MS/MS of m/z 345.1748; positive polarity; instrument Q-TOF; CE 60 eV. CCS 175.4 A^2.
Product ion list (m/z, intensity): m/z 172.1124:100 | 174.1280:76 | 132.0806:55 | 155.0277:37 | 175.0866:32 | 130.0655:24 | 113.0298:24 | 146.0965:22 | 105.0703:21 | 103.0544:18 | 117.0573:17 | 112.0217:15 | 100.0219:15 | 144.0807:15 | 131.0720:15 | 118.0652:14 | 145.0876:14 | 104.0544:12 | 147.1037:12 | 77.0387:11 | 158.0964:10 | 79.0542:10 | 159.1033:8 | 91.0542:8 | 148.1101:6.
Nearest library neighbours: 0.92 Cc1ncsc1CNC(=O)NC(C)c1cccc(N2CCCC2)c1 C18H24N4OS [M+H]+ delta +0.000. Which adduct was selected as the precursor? [M+H]+. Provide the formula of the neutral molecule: C18H24N4OS. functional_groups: aniline nitrogen; urea; benzene ring; pyrrolidine; thiazole. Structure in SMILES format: Cc1ncc(CNC(=O)NC(C)c2cccc(N3CCCC3)c2)s1.
